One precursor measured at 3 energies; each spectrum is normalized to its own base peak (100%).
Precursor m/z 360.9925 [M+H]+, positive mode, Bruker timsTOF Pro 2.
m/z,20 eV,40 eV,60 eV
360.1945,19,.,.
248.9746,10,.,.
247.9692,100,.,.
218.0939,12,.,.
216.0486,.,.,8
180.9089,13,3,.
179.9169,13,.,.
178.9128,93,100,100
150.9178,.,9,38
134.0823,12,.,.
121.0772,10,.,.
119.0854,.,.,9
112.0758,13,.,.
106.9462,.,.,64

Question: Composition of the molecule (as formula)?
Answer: C12H10Cl2N4O3S
Question: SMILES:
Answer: NC(=O)c1noc(C2CCCN2C(=O)c2cc(Cl)sc2Cl)n1
